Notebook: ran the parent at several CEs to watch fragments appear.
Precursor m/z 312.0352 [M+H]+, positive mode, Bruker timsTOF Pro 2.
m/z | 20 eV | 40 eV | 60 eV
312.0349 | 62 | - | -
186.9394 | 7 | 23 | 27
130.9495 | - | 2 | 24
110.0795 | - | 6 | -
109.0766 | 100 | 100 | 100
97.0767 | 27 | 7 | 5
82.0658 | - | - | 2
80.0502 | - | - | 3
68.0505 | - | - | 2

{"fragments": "186.9394 C6H4BrO2+; 130.9495 C4H4Br+; 109.0766 C6H9N2+; 97.0767 C5H9N2+", "formula": "C12H14BrN3O2", "smiles": "Cc1cc(Br)oc1C(=O)NCc1cnn(C)c1C"}
